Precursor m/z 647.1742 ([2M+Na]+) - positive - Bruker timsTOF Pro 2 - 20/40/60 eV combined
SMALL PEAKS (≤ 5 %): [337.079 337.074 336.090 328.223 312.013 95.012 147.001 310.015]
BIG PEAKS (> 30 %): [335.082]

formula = C17H16N2O2S
fragments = 335.082 C17H16N2NaO2S+
smiles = COc1ccccc1Oc1ncnc2sc3c(c12)CCCC3
name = 3-(2-methoxyphenoxy)-8-thia-4,6-diazatricyclo[7.4.0.0,2,7]trideca-1(9),2,4,6-tetraene
